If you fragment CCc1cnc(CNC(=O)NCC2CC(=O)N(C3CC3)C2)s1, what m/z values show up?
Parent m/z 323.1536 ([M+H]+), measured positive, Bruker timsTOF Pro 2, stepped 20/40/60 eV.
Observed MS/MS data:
strong (>30%): 126.0376 [C6H8NS+] 143.0643 [C6H11N2S+]
medium (5-30%): 99.0266 155.1186 [C8H15N2O+] 169.0437 [C7H9N2OS+] 323.1546 [C15H23N4O2S+]
weak (<5%): 65.0389 [C5H5+] 72.0809 [C4H10N+] 128.0340 145.0606
